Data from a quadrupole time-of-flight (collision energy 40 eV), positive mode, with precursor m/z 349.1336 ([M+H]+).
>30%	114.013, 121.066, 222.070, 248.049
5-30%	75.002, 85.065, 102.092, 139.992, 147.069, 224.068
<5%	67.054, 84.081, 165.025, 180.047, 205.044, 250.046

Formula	C16H20N4O3S
Name	3-{5-[(3-methoxyphenyl)methyl]-1,3,4-thiadiazol-2-yl}-1-[(oxolan-2-yl)methyl]urea
Smiles	C(NC(=O)Nc1nnc(Cc2cccc(OC)c2)s1)C1CCCO1
